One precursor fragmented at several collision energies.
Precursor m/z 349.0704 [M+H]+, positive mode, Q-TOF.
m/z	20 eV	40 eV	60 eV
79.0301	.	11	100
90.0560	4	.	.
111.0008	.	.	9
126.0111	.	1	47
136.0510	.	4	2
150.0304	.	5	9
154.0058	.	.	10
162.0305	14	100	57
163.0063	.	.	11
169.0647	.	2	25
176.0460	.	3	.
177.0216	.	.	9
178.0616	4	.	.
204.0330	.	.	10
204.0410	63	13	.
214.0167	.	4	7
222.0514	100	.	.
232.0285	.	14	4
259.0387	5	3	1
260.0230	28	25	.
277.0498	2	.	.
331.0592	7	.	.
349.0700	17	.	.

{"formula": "C15H13ClN4O4", "smiles": "O=C(O)CCNC(=O)c1nccnc1C(=O)Nc1ccc(Cl)cc1"}
